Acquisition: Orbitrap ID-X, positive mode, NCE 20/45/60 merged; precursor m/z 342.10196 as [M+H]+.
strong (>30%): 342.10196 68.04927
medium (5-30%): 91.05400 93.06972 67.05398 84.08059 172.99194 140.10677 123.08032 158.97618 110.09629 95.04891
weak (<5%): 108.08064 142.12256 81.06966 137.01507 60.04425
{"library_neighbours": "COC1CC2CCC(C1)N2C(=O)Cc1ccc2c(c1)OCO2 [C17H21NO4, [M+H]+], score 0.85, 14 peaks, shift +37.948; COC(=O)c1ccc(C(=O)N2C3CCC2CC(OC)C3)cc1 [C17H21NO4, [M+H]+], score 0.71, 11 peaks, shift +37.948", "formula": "C17H21Cl2NO2", "fragments": "93.06972 C7H9+, 91.05400 C7H7+, 68.04927 C4H6N+", "diagnostic_ions": "91.05400 = benzyl/tropylium, 84.08059 = tetrahydropyridinium (piperidine type)", "smiles": "COC1CC2CCC(C1)N2C(=O)CCc1ccc(Cl)c(Cl)c1"}
